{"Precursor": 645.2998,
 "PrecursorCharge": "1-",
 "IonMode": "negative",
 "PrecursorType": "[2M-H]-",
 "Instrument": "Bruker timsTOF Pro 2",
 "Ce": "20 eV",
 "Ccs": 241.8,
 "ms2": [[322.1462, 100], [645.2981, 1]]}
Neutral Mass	323.1533
Formula	C17H22FNO4
